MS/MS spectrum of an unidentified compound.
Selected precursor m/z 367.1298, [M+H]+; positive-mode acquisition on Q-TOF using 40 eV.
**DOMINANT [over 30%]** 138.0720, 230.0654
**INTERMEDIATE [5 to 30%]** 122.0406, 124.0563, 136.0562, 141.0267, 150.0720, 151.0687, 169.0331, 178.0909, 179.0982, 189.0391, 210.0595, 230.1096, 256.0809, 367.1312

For [M+H]+ the neutral molecule weighs 367.1298 - 1.0073 = 366.1225.
Of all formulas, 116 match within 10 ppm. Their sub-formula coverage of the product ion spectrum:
C13H18N8O3S +0.7 ppm, 100%
C11H20FN6O5P +2.3 ppm, 100%
C16H14F4N6 +2.5 ppm, 100%
Candidate C16H14F4N6 preferred (+2.5 ppm, RDBE 11); candidates such as C13H18N8O3S achieve the same coverage only with more heteroatom kinds.
The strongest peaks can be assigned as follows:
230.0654 C8H7F3N5+, loss of C8H8FN
210.0595 C8H6F2N5+, loss of C8H9F2N
189.0391 C6H4F3N4+, loss of C10H11FN2
179.0982 C10H12FN2+, loss of C6H3F3N4
169.0331 C6H3F2N4+, loss of C10H12F2N2
150.0720 C9H9FN+, loss of C7H6F3N5
138.0720 C8H9FN+, loss of C8H6F3N5
124.0563 C7H7FN+, loss of C9H8F3N5
122.0406 C7H5FN+, loss of C9H10F3N5
What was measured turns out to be Fc1ccccc1N1CCN(c2ccc3nnc(C(F)(F)F)n3n2)CC1, i.e. C16H14F4N6.
